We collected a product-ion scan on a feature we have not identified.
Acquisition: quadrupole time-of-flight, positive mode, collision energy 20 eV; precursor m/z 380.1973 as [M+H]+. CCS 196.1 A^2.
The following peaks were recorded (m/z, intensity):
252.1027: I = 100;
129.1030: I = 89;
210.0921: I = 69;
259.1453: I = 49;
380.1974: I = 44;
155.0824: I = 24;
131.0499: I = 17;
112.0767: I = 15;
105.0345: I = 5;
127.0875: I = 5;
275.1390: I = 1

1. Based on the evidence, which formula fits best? C22H25N3O3
2. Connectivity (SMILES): NC(=O)C1CCN(C(=O)CC(NC(=O)c2ccccc2)c2ccccc2)CC1
